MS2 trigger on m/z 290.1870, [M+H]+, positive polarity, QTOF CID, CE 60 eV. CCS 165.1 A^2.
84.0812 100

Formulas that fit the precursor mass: C13H24FN3O3 (-1.5 ppm), C16H23N3O2 (+2.4 ppm), C11H23F4N3O (+6.9 ppm); 9 CHNOPSFCl formulas within 10 ppm. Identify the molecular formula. C16H23N3O2. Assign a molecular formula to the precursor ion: C16H24N3O2+. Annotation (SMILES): CCC(=O)N1CCCCC1C(=O)NCc1ncccc1C.
